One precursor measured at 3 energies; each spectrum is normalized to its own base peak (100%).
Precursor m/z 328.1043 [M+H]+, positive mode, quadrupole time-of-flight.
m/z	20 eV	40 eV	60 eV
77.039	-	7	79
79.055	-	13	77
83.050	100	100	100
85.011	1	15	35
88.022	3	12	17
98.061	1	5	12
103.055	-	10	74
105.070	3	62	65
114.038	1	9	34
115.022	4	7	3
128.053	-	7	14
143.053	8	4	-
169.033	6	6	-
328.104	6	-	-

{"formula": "C15H21NO3S2", "smiles": "CCc1cccc(S(=O)(=O)N2CCSC3COCCC32)c1"}
